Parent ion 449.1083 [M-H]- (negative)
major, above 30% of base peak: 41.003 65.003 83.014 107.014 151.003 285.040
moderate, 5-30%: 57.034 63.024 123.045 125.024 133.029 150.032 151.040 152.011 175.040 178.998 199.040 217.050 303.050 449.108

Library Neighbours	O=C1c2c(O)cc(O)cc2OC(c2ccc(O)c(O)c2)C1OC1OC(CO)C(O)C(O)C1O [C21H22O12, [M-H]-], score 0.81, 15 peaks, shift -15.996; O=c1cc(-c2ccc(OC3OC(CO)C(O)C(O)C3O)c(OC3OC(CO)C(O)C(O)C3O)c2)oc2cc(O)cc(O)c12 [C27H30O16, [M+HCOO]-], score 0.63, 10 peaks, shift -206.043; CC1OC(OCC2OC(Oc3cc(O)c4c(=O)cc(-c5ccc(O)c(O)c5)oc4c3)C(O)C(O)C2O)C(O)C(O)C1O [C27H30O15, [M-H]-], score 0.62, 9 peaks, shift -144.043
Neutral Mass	450.1162
Formula	C21H22O11
Fragments	285.040 C15H9O6-; 151.003 C7H3O4-; 107.014 C6H3O2-; 65.003 C4HO-; 41.003 C2HO-
Rdbe	11
Np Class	Shikimates and Phenylpropanoids; Flavonoids
Smiles	C1(O)C(C)OC(OC2C(=O)c3c(O)cc(O)cc3OC2c2ccc(O)c(O)c2)C(O)C1O
Reported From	Smilax glabra, Vitis vinifera, Hypericum perforatum, Engelhardia roxburghiana and others
Instrument	Orbitrap ID-X, MSn scans merged into one pseudo-MS2
Collision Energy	NCE 20/30/40/60 merged
